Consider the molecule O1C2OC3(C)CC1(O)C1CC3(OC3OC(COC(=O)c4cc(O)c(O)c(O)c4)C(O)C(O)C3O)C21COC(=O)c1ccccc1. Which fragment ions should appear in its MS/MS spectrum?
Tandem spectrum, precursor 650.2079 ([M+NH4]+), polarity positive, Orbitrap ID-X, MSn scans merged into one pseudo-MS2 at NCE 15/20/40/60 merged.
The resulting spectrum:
               M/Z relative abundance                Ion
          153.0181                100            C7H5O4+
          315.0709                 66          C13H15O9+
          179.0702                 55          C10H11O3+
          171.0288                 17            C7H7O5+
           79.0177                 15             C5H3O+
           51.0229                 13              C4H3+
           41.0386                 13              C3H5+
          297.0607                 13          C13H13O8+
          105.0697                 12
          151.0752                 11           C9H11O2+
           79.0541                 11              C6H7+
           81.0334                 10             C5H5O+
          143.0339                  9            C6H7O4+
           81.0697                  8
          127.0388                  7            C6H7O3+
           97.0283                  7            C5H5O2+
